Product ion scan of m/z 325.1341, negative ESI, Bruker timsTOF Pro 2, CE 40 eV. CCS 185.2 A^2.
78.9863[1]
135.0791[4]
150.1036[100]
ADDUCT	[M-H]-
FORMULA	C14H22N4O3S
PRECURSOR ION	C14H21N4O3S-
SMILES	CC1(NC(=O)Nc2ccc(C(C)(C)C)nn2)CCS(=O)(=O)C1
